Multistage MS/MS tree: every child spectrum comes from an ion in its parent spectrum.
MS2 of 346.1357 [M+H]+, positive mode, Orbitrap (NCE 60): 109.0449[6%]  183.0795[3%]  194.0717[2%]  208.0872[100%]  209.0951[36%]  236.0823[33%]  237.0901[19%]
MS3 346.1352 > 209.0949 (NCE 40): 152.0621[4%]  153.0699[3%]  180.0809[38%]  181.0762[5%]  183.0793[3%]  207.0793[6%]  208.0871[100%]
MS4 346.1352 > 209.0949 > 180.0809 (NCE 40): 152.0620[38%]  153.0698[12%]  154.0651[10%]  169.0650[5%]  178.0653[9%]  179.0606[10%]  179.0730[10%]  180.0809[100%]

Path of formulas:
C21H17FN3O+ -(C8H6FO)-> C13H11N3+ -(HN2)-> C13H10N+
- Which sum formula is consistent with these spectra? C21H16FN3O
- Give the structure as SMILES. Fc1ccc(COc2cccc(-c3[nH]ncc3-c3ccncc3)c2)cc1
- Common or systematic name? LolCDE-IN-1
